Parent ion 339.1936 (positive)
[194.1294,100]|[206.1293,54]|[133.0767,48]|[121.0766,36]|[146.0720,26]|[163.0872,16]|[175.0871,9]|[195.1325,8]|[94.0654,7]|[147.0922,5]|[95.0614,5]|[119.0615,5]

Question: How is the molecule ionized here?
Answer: [M+H]+
Question: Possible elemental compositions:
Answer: C18H22N6O (+2.4 ppm), C10H26N8O3S (+4.3 ppm), C15H28F2N2O2S (+7.0 ppm), C15H32ClN2O2P (-7.9 ppm), C19H27FO4 (-8.9 ppm); 35 CHNOPSFCl formulas within 10 ppm
Question: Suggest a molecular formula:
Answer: C18H22N6O
Question: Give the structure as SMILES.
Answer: Cc1ccnc(NCC2CCC(=O)N(C)C2c2cnn(C)c2)c1C#N
Question: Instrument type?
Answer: Bruker timsTOF Pro 2
Question: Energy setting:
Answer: 20/40/60 eV combined
Question: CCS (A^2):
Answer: 182.8
